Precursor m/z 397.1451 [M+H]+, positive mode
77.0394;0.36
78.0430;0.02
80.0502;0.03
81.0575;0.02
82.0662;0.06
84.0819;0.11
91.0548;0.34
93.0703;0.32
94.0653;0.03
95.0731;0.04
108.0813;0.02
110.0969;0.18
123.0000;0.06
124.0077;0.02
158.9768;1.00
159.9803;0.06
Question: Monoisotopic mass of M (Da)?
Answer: 396.1371
Question: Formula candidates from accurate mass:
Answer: C20H26Cl2N2O2 (+1.7 ppm), C23H24O4S (-4.3 ppm), C15H26Cl2F4N2O (+5.0 ppm); 155 CHNOPSFCl formulas within 10 ppm
Question: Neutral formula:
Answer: C20H26Cl2N2O2
Question: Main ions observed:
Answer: 158.9768 C7H5Cl2+; 91.0548 C7H7+; 77.0394 C6H5+
Question: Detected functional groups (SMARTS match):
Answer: amide; primary amine; benzene ring; piperidine; aryl chloride
Question: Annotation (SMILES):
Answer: NC1(C(=O)N2CCC(OCc3ccc(Cl)c(Cl)c3)CC2)CC2(CCC2)C1
Question: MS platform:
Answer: Bruker timsTOF Pro 2
Question: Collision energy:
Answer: 60 eV
Question: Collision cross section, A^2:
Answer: 188.6
